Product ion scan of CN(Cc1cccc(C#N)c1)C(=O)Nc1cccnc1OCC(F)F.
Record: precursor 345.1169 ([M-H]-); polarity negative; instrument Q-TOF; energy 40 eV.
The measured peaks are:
(263.094 2) = C15H11N4O-|(248.070 27)|(247.062 2) = C14H7N4O-|(235.099 8) = C14H11N4-|(222.066 6)|(206.072 2) = C13H8N3-|(199.034 2) = C8H5F2N2O2-|(189.054 2)|(160.051 17) = C8H6N3O-|(159.019 10) = C8H3N2O2-|(145.077 11) = C9H9N2-|(135.020 60) = C6H3N2O2-|(131.024 4) = C7H3N2O-|(119.024 6) = C6H3N2O-|(117.046 2)|(104.037 15) = C6H4N2-|(102.036 100)|(65.998 4) = C3NO-.
CCS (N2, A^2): 181.0
